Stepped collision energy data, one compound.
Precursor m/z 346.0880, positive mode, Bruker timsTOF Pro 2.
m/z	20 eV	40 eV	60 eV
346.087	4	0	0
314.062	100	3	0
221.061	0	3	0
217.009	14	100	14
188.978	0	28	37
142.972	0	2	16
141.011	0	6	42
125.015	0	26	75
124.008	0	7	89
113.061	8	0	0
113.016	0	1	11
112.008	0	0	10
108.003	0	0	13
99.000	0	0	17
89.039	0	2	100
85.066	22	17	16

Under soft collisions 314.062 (C14H17ClNO3S+) leads; under hard collisions 89.039 (C7H5+) leads.
Adduct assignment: [M+H]+. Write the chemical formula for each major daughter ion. 314.062 C14H17ClNO3S+, 217.009 C9H10ClO2S+, 188.978 C7H6ClO2S+, 142.972 C6H4ClS+, 125.015 C7H6Cl+, 113.016 C6H6Cl+, 89.039 C7H5+, 85.066 C5H9O+. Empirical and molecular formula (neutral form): C15H20ClNO4S. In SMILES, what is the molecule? Clc1cc(CNC(=O)C2(OC)CCC2)cc(S(=O)(=O)CC)c1. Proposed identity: N-{[3-chloro-5-(ethanesulfonyl)phenyl]methyl}-1-methoxycyclobutane-1-carboxamide.
